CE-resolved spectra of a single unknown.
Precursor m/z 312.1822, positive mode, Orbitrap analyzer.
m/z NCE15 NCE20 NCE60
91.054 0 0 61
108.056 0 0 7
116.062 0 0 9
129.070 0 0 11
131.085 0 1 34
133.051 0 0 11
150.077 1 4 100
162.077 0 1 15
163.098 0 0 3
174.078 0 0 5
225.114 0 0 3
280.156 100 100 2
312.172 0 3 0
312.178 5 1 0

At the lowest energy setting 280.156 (C16H18N5+) is the base peak; at the highest, 150.077 (C6H8N5+) is.
What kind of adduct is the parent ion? [M+H]+. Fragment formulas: 280.156 C16H18N5+, 162.077 C7H8N5+, 150.077 C6H8N5+, 133.051 C6H5N4+, 131.085 C10H11+, 129.070 C10H9+, 91.054 C7H7+. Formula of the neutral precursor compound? C17H21N5O. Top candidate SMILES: c1ccc(C(CC)(CNc2ncnc3c2ncn3C)OC)cc1.
